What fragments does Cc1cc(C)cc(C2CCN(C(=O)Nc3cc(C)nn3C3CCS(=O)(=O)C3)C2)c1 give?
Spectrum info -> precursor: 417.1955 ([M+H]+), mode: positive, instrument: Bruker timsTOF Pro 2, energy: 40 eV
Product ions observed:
242.0600:999 124.0513:369[C5H6N3O+] 159.1178:302[C12H15+] 119.0169:260[C4H7O2S+] 133.0657:237 176.1444:70[C12H18N+] 202.1239:47[C13H16NO+] 144.0941:41[C11H12+] 105.0708:29[C8H9+] 174.1283:21[C12H16N+] 119.0863:21[C9H11+] 131.0868:21[C10H11+]
CCS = 205.3
